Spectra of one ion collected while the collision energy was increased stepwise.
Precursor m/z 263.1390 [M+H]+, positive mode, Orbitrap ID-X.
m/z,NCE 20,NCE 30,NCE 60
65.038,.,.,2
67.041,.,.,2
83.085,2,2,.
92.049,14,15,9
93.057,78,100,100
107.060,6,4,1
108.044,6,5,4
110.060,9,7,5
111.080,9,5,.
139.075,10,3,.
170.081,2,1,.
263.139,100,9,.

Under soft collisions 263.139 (C14H19N2O3+) leads; under hard collisions 93.057 (C6H7N+) leads.
fragments	139.075 C8H11O2+, 93.057 C6H7N+, 92.049 C6H6N+
formula	C14H18N2O3
smiles	O=C(NOCc1cccnc1)C12CCCC1OCC2
